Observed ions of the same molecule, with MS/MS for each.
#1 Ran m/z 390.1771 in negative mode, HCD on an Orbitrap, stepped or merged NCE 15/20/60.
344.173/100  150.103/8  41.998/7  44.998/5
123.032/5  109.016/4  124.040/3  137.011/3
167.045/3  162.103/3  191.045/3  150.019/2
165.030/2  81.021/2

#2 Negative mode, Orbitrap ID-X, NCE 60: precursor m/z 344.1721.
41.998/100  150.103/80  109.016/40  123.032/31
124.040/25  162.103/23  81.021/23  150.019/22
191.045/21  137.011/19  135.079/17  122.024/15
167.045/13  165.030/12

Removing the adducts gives 345.1789 from 390.1771 as [M+HCOO]-, 345.1794 from 344.1721 as [M-H]-.
formula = C17H23N5O3
fragments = from the [M+HCOO]- precursor, 167.045 C7H7N2O3-; 150.103 C8H12N3-; 124.040 C6H6NO2-; 41.998 CNO-
name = 3-[4-(5-ETHYL-4H-1,2,4-TRIAZOL-3-YL)PIPERIDINE-1-CARBONYL]-2,6-DIMETHOXYPYRIDINE
smiles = CCc1nc(C2CCN(C(=O)c3ccc(OC)nc3OC)CC2)n[nH]1
